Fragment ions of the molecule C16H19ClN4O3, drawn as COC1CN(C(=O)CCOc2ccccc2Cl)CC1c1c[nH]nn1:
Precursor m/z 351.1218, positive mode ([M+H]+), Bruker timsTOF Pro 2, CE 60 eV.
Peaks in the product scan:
65.039 (107, C5H5+), 67.041 (83, C4H5N+), 68.049 (124, C4H6N+), 75.023 (86, C6H3+), 77.039 (574, C6H5+), 80.049 (999, C5H6N+), 82.065 (334, C5H8N+), 92.050 (592, C6H6N+), 97.052 (98), 100.039 (67, C4H6NO2+), 108.068 (106, C6H8N2+), 109.052 (133), 109.076 (98), 111.000 (704, C6H4Cl+), 113.015 (429, C6H6Cl+), 137.083 (194, C6H9N4+), 141.011 (320, C7H6ClO+)
